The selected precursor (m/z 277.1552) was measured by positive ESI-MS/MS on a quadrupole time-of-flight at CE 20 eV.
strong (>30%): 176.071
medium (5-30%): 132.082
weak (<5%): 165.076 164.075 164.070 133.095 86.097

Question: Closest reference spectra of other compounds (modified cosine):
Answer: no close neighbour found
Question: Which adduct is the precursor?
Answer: [M+H]+
Question: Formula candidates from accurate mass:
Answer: C15H20N2O3 (+1.9 ppm), C10H21ClN6O (+5.0 ppm), C13H17FN6 (-7.1 ppm); 13 CHNOPSFCl formulas within 10 ppm
Question: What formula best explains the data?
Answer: C15H20N2O3
Question: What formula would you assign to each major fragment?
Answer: 176.071 C10H10NO2+, 132.082 C9H10N+, 86.097 C5H12N+
Question: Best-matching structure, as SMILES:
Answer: CCC(C)C(=O)NCc1ccc(N2CCOC2=O)cc1
Question: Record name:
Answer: 2-methyl-N-{[4-(2-oxo-1,3-oxazolidin-3-yl)phenyl]methyl}butanamide
